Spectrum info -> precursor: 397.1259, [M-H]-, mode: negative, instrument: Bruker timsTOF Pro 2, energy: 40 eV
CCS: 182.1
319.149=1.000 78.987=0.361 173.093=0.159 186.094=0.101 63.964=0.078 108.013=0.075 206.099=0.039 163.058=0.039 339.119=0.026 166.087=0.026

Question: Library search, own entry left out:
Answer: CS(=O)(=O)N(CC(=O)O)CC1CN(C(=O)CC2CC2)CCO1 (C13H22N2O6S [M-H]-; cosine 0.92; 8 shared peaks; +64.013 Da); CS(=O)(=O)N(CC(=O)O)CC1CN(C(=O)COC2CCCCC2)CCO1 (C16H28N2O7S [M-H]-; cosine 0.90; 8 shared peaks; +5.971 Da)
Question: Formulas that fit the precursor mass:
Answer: C14H22F3N4O4P (+0.3 ppm), C15H24F2N2O6S (+2.2 ppm), C17H23ClN4O5 (-6.3 ppm), C18H27ClN4S2 (-8.5 ppm), C19H24FO6P (+9.4 ppm); 160 CHNOPSFCl formulas within 10 ppm
Question: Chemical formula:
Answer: C15H24F2N2O6S
Question: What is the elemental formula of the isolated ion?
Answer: C15H23F2N2O6S-
Question: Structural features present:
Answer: carboxylic acid; amide; sulfonamide; morpholine
Question: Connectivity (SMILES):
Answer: CS(=O)(=O)N(CC(=O)O)CC1CN(C(=O)C2CCC(F)(F)CC2)CCO1
